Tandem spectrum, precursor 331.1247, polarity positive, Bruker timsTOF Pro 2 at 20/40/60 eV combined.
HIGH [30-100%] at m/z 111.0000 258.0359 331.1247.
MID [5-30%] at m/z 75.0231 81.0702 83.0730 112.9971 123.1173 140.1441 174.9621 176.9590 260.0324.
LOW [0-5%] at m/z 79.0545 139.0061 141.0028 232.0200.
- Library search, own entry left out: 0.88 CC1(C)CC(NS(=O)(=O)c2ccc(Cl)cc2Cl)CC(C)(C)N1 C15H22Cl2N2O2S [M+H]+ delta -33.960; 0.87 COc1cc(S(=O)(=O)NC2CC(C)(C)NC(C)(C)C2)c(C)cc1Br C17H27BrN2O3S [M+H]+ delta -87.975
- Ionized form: [M+H]+
- Monoisotopic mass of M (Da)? 330.1169
- What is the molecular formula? C15H23ClN2O2S
- Which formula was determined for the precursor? C15H24ClN2O2S+
- Formula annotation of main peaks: 258.0359 C11H13ClNO2S+; 140.1441 C9H18N+; 111.0000 C6H4Cl+
- SMILES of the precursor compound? CC1(C)CC(NS(=O)(=O)c2ccc(Cl)cc2)CC(C)(C)N1
- Compound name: 4-chloro-N-(2,2,6,6-tetramethylpiperidin-4-yl)benzene-1-sulfonamide
